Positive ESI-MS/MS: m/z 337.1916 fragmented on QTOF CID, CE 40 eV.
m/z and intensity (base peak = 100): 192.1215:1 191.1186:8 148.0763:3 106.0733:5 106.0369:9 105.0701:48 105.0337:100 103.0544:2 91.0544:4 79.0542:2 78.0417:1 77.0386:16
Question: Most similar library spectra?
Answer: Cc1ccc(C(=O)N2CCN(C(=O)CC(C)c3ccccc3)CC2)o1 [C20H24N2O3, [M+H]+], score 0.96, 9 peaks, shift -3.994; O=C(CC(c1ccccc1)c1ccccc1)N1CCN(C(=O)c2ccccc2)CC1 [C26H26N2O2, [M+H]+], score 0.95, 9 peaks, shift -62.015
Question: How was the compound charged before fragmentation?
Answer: [M+H]+
Question: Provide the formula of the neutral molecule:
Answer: C21H24N2O2
Question: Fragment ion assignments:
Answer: 191.1186 C11H15N2O+; 148.0763 C9H10NO+; 105.0701 C8H9+; 105.0337 C7H5O+; 91.0544 C7H7+; 77.0386 C6H5+
Question: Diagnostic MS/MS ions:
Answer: 105.0337 = benzoyl; 91.0544 = benzyl/tropylium; 77.0386 = phenyl
Question: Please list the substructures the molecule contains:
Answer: amide; benzene ring; piperazine
Question: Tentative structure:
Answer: CC(CC(=O)N1CCN(C(=O)c2ccccc2)CC1)c1ccccc1
